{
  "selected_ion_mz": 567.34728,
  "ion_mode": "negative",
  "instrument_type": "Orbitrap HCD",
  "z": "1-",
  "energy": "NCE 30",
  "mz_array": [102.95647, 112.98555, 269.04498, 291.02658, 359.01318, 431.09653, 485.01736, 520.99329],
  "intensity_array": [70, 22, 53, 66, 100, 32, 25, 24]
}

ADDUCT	[M+Cl]-
NEUTRAL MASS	532.3764
FORMULA	C32H52O6
CLASS	Triterpenoids
GROUPS	ester; ketone; alcohol; steroid-type tetracycle
NAME	alisol A 24-acetate
SMILES	CC(=O)OC(C(O)CC(C)C1=C2CC(O)C3C4(C)CCC(=O)C(C)(C)C4CCC3(C)C2(C)CC1)C(C)(C)O
MAIN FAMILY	Alismataceae
